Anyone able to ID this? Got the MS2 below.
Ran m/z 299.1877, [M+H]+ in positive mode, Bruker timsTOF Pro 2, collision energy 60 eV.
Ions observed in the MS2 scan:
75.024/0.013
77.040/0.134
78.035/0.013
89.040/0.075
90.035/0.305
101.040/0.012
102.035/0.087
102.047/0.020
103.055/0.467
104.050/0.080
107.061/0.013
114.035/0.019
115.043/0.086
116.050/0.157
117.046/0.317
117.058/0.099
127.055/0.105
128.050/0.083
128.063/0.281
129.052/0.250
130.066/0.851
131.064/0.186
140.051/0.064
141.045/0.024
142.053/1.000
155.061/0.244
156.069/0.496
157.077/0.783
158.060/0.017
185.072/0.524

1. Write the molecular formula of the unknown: C17H22N4O
2. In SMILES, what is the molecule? CNC1CCCN(C(=O)c2ccc(-n3cc(C)cn3)cc2)C1
